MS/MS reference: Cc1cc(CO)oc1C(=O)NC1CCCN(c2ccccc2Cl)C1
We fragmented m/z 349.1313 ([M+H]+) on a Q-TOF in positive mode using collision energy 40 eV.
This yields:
194.0735 100
139.0394 28
166.0422 18
138.0110 14
140.0265 11
222.1126 10
152.0267 5
159.1045 5
158.0967 4
130.0657 3
192.0578 2
83.0496 2
164.0267 2
